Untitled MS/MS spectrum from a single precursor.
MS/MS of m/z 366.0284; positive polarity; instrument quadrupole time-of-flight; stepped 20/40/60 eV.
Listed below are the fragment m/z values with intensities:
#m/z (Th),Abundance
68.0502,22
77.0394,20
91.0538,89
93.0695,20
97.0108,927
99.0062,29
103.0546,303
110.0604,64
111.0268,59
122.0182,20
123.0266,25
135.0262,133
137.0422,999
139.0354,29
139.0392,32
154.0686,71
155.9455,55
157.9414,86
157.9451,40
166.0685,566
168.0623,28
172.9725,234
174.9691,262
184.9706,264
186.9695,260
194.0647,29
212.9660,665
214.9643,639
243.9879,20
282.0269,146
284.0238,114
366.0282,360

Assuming [M+H]+, subtracting the adduct gives 366.0284 - 1.0073 = 365.0211 Da for the neutral.
Elemental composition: C15H16BrN3OS, +3.8 ppm, RDBE 9.
My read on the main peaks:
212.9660 C7H6BrN2O+, loss of C8H11NS
184.9706 C6H6BrN2+, loss of C9H11NOS
166.0685 C9H12NS+, loss of C6H5BrN2O
137.0422 C8H9S+, loss of C7H8BrN3O
97.0108 C5H5S+, loss of C10H12BrN3O
Parts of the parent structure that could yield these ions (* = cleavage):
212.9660 *CC(=O)Nc1ccc(Br)cn1
166.0685 *CN1CCCC1c1cccs1
137.0422 *CCCC(*)c1cccs1
97.0108 *C(*)c1cccs1
Thus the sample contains N-(5-bromopyridin-2-yl)-2-[2-(thiophen-2-yl)pyrrolidin-1-yl]acetamide (C15H16BrN3OS), drawn as O=C(CN1CCCC1c1cccs1)Nc1ccc(Br)cn1.
